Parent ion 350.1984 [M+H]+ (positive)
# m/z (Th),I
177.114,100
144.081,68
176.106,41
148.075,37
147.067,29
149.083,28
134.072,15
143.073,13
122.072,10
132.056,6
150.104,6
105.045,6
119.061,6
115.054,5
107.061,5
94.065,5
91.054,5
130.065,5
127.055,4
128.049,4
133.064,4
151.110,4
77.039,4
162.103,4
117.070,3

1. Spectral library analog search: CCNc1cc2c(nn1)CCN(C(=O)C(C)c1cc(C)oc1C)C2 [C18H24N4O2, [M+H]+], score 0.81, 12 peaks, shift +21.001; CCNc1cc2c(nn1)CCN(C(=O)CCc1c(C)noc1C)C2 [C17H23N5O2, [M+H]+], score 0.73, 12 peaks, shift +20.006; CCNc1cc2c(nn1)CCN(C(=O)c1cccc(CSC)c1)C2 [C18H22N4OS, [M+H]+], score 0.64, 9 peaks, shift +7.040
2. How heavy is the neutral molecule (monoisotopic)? 349.1903
3. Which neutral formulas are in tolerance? C17H24FN5O2 (-0.8 ppm), C20H23N5O (+2.5 ppm), C12H24F5N5O (+2.9 ppm), C11H26F3N5O4 (-7.3 ppm), C13H28N5O4P (+9.3 ppm); 27 CHNOPSFCl formulas within 10 ppm
4. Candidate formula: C20H23N5O
5. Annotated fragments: 177.114 C9H13N4+; 149.083 C7H9N4+; 147.067 C7H7N4+; 144.081 C10H10N+; 143.073 C10H9N+; 134.072 C7H8N3+; 132.056 C7H6N3+; 122.072 C6H8N3+
6. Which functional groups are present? amide; benzene ring; indole
7. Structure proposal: c1(NCC)cc2c(nn1)CCN(C(=O)Cn1c(C)cc3ccccc31)C2
8. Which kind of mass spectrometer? Bruker timsTOF Pro 2
9. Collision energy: 60 eV
10. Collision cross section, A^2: 174.4
